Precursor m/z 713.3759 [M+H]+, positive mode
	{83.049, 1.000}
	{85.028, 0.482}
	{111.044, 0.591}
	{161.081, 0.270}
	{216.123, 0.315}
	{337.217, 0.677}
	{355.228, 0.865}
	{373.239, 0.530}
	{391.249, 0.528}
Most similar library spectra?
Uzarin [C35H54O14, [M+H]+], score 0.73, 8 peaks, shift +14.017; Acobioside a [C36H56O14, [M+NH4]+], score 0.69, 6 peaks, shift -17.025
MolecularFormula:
C36H56O14
Peak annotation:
373.239 C23H33O4+, 355.228 C23H31O3+, 337.217 C23H29O2+, 111.044 C6H7O2+, 83.049 C5H7O+
Index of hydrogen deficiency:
9
Groups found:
lactone, alcohol, methoxy, steroid-type tetracycle
Structure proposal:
COC1C(O)C(C)OC(OC2C(CO)OC(OC3CC(O)C4(C)C(CCC5C4CCC4(C)C(C6=CC(=O)OC6)CCC54O)C3)C(O)C2O)C1O
Instrument:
Orbitrap ID-X, MSn scans merged into one pseudo-MS2
CE:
stepped or merged NCE 20/30/40/60
